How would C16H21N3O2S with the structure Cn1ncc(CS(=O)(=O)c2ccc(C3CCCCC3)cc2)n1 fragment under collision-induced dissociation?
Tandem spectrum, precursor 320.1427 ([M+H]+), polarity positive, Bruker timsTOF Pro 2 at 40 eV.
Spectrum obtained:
<moz>69.0455 96.0559 97.0110 125.0060 139.0218 207.0846</moz>
<RelativeIntensity>5.5 100.0 5.6 45.5 8.7 10.7</RelativeIntensity>
<label>"" "C4H6N3+" "C5H5S+" "C6H5OS+" "C7H7OS+" "C12H15OS+"</label>
